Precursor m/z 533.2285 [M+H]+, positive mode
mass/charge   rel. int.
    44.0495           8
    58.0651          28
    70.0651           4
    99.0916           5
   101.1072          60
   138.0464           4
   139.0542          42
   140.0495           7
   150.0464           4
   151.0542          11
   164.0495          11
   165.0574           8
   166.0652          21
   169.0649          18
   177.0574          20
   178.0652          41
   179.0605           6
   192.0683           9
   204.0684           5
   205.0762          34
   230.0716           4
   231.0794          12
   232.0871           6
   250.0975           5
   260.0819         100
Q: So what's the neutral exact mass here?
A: 532.2198
Q: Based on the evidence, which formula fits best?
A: C29H27F3N6O
Q: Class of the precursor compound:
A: Anilides
Q: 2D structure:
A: FC(F)(F)c1cc(NC(=O)c2ccc(C)c(C#Cc3cnc4ccnn4c3)c2)ccc1CN1CCN(C)CC1
Q: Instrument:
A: Orbitrap ID-X, MSn scans merged into one pseudo-MS2
Q: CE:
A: stepped or merged NCE 20/30/40/60
